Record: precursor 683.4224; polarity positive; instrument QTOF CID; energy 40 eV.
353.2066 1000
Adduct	[2M+Na]+
Formula	C17H26N6O
Fragments	353.2066 C17H26N6NaO+
